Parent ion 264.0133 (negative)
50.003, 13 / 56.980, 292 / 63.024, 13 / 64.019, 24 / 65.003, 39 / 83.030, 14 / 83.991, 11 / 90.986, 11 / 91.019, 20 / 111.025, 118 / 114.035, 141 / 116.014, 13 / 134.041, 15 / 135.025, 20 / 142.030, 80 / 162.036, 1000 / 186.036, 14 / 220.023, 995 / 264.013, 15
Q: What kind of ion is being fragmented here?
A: [M-H]-
Q: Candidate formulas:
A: C12H8FNO3S (-1.2 ppm), C12H6ClF2N3 (-4.7 ppm), C6H14Cl2FN3OS (-4.9 ppm); 18 CHNOPSFCl formulas within 5 ppm
Q: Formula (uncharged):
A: C12H8FNO3S
Q: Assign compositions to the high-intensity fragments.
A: 220.023 C11H7FNOS-; 111.025 C6H4FO-
Q: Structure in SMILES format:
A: O=C(O)c1cnc(C=Cc2ccc(O)c(F)c2)s1
Q: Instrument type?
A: Orbitrap ID-X, MSn scans merged into one pseudo-MS2
Q: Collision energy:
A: NCE 15/20/40/60 merged
